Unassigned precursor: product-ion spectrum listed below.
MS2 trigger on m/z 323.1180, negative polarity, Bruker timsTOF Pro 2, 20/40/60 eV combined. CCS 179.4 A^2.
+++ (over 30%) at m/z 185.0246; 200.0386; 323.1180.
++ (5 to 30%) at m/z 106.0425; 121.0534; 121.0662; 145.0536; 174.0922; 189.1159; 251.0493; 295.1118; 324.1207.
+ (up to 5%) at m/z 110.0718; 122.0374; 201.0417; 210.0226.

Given [M-H]-, one obtains M = 323.1180 + 1.0073 = 324.1253 Da.
50 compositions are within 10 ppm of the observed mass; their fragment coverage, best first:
C14H20N4O3S -1.0 ppm, 96%
C9H21ClN8OS +1.6 ppm, 96%
C14H17FN4O4 +5.8 ppm, 96%
C12H14F2N8O -1.8 ppm, 94%
C11H22Cl2N6O +6.4 ppm, 90%
Fragment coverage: C14H20N4O3S equals C14H17FN4O4. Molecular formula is C14H20N4O3S (-1.0 ppm, RDBE 7).
Explaining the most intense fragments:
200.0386 C8H10NO3S-, loss of C6H9N3
121.0662 C8H9O-, loss of C6H10N4O2S
121.0534 C5H5N4-, loss of C9H14O3S
110.0718 C5H8N3-, loss of C9H11NO3S
106.0425 C5H4N3-, loss of C9H15NO3S
Structural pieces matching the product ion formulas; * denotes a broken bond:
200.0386 *NS(=O)(=O)c1ccc(OC)cc1C
121.0662 *c1ccc(OC)cc1C
110.0718 *c1cn(C(C)C)nn1
We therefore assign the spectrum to COc1ccc(S(=O)(=O)NCc2cn(C(C)C)nn2)c(C)c1, a compound of formula C14H20N4O3S.
